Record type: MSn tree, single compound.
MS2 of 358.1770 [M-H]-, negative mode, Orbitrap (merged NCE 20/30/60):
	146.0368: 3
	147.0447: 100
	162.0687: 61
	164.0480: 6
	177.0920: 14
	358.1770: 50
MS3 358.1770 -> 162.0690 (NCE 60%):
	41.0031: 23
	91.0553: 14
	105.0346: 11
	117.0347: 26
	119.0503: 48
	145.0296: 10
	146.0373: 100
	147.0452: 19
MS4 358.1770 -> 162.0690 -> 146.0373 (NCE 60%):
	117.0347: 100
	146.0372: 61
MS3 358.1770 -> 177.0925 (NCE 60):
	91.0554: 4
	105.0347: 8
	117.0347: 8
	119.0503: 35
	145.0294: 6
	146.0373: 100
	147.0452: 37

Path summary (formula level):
C19H24N3O4- -(C9H14N3O2)-> C10H10O2- -(CH4)-> C9H6O2-
C19H24N3O4- -(C8H11N3O2)-> C11H13O2-
Elemental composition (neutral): C19H25N3O4
Structure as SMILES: COc1cc2c(cc1OC)C(CC(=O)O)N(Cc1cn(C)nc1C)CC2
